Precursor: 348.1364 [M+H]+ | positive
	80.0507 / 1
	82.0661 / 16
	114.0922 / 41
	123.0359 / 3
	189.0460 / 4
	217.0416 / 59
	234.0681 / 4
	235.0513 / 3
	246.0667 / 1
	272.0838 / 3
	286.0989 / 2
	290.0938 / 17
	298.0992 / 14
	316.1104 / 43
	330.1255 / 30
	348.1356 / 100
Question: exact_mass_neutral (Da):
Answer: 347.1281
Question: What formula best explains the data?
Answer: C17H18FN3O4
Question: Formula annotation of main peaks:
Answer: 330.1255 C17H17FN3O3+, 316.1104 C16H15FN3O3+, 298.0992 C16H13FN3O2+, 290.0938 C14H13FN3O3+, 234.0681 C11H9FN3O2+, 217.0416 C11H6FN2O2+, 114.0922 C6H12NO+, 82.0661 C5H8N+
Question: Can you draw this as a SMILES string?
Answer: COC1CC(CO)N(C(=O)c2ccc(=O)n(-c3ccccc3F)n2)C1
Question: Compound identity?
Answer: 2-(2-fluorophenyl)-6-[(2S,4R)-2-(hydroxymethyl)-4-methoxypyrrolidine-1-carbonyl]-2,3-dihydropyridazin-3-one
Question: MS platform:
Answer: Bruker timsTOF Pro 2
Question: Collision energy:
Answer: 20 eV
Question: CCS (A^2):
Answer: 180.0
